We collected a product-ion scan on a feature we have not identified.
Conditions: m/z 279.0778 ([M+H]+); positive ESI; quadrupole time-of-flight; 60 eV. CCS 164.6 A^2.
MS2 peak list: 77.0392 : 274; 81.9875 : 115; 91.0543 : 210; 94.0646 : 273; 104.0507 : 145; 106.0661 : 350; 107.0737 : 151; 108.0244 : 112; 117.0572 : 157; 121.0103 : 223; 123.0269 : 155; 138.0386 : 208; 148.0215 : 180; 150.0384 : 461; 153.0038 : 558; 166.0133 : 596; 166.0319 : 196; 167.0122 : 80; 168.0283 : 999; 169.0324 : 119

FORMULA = C11H13F3N2OS
SMILES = CNCC(=O)Nc1ccc(C)cc1SC(F)(F)F
